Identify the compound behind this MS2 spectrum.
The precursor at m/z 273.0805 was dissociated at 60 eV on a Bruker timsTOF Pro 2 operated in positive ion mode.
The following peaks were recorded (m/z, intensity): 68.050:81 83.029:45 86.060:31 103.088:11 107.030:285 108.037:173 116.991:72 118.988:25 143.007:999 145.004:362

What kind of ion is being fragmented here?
[M+H]+
Determine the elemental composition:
C12H14ClFN2O2
What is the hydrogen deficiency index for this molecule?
6
Functional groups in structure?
amide; alcohol; secondary amine; benzene ring; pyrrolidine; aryl fluoride; aryl chloride
Structural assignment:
O=C(Cc1c(F)cccc1Cl)NC1CNCC1O
Molecule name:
rac-2-(2-chloro-6-fluorophenyl)-N-[(3R,4S)-4-hydroxypyrrolidin-3-yl]acetamide
